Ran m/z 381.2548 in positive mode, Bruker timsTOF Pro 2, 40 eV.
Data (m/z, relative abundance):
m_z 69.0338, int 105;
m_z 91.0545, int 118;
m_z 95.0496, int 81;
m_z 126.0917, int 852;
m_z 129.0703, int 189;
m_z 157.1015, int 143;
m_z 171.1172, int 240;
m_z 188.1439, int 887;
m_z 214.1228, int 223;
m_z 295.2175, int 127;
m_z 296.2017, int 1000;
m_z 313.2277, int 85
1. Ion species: [M+H]+
2. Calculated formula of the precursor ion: C24H33N2O2+
3. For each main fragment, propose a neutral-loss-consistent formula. 296.2017 C20H26NO+, 295.2175 C20H27N2+, 214.1228 C14H16NO+, 188.1439 C13H18N+, 171.1172 C13H15+, 157.1015 C12H13+, 129.0703 C10H9+, 126.0917 C7H12NO+
4. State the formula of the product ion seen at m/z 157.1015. C12H13+
5. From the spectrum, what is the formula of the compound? C24H32N2O2
6. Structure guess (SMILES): O=C(NC1CCC(C(=O)N2CC(c3ccccc3)C3CCCC32)CC1)C1CC1
